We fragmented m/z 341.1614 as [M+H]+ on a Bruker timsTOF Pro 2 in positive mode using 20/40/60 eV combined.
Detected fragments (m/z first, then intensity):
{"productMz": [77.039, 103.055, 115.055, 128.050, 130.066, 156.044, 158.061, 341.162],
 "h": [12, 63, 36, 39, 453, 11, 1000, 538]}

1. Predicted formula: C18H20N4O3
2. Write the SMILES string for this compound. Cc1noc(C2CCC(CNCc3cc4ccccc4nc3O)O2)n1
3. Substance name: 3-[({[(2R,5S)-5-(3-methyl-1,2,4-oxadiazol-5-yl)oxolan-2-yl]methyl}amino)methyl]quinolin-2-ol
